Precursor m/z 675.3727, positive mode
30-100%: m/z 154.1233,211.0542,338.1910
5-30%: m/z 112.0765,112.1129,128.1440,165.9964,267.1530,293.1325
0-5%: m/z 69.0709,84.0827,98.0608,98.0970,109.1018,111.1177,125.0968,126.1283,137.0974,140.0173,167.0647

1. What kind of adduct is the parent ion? [2M+H]+
2. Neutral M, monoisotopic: 337.1824
3. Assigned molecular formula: C17H27N3O2S
4. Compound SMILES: CCNC(=O)c1cc(NC(=O)N2CCC(C(C)C)CC2)c(C)s1
5. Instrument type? Bruker timsTOF Pro 2
6. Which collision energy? 60 eV
7. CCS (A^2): 259.9
